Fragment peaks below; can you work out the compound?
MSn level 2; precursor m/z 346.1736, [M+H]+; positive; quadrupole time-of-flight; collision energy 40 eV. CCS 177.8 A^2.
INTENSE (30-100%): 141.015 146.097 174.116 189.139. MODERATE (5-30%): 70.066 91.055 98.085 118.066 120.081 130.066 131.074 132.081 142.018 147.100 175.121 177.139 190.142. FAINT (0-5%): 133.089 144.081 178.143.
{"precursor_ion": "C19H22F2N3O+", "formula": "C19H21F2N3O", "rdbe": "10", "smiles": "O=C(NCc1ccccc1N1CCN(C)CC1)c1ccc(F)cc1F", "name": "2,4-difluoro-N-{[2-(4-methylpiperazin-1-yl)phenyl]methyl}benzamide"}
